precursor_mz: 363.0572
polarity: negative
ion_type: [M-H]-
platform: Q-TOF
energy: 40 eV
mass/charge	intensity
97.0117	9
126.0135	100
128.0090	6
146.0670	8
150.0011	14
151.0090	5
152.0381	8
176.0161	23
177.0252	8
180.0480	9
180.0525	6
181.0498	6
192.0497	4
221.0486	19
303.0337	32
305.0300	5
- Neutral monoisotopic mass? 364.0648
- Formula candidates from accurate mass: C17H17ClN2O3S (-1.0 ppm), C9H19Cl2FN6O2S (-1.8 ppm), C11H6F6N8 (+6.9 ppm), C17H16O7S (+7.7 ppm), C9H13ClF4N6O3 (-8.0 ppm); 149 CHNOPSFCl formulas within 10 ppm
- Write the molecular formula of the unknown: C17H17ClN2O3S
- Which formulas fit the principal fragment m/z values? 303.0337 C15H12ClN2OS-, 221.0486 C11H10ClN2O-, 180.0480 C9H10NOS-, 150.0011 C7H4NOS-, 97.0117 C5H5S-
- Structure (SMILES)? CN(Cc1csc(C(=O)O)c1)C1CCN(c2ccccc2Cl)C1=O
